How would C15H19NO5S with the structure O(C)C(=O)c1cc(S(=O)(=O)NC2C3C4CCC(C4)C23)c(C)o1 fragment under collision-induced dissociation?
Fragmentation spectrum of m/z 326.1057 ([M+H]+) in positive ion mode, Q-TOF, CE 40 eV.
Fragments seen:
79.055 2
80.050 2
82.066 10
91.055 3
94.066 100
106.078 3
108.081 14
122.097 3
123.105 11
168.067 5
187.006 3
CCS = 174.8
